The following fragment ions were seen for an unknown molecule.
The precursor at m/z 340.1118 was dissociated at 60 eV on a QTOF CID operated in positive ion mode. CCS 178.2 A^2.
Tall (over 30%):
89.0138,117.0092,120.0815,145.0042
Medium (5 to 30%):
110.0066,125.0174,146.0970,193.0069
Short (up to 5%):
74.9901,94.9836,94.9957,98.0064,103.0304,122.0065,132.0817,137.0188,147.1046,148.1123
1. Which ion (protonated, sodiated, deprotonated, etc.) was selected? [M+H]+
2. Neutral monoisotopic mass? 339.1041
3. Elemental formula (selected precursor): C18H18N3O2S+
4. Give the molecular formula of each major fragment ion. 193.0069 C8H5N2O2S+, 145.0042 C7HN2O2+, 120.0815 C8H10N+, 117.0092 C6HN2O+, 89.0138 C5HN2+
5. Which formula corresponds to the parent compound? C18H17N3O2S
6. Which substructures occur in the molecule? amide; nitrile; thioether; benzene ring; pyridine
7. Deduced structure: CSc1[nH]c(=O)c(C(=O)N2CCCc3cc(C)ccc32)cc1C#N
